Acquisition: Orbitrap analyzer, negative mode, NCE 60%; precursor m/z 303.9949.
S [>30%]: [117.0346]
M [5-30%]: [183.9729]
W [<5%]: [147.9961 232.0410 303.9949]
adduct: [M-H]-
formula: C15H9Cl2NO2
fragments: 117.0346 C8H5O-
name: 4-(3,5-dichloroanilino)-2H-chromen-2-one
smiles: O=c1cc(Nc2cc(Cl)cc(Cl)c2)c2ccccc2o1
